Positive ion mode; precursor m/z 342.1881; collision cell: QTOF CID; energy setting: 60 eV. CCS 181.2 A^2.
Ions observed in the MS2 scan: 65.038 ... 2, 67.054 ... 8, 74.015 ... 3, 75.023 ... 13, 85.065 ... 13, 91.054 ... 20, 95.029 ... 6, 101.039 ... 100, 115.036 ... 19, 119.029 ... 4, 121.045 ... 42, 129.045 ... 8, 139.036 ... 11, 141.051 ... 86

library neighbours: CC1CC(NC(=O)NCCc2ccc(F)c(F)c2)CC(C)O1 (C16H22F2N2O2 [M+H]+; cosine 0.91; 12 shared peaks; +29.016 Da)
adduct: [M+H]+
neutral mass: 341.1803
formula: C18H25F2NO3
smiles: CC(NC(=O)C(OCC1CCCO1)C(C)C)c1ccc(F)c(F)c1
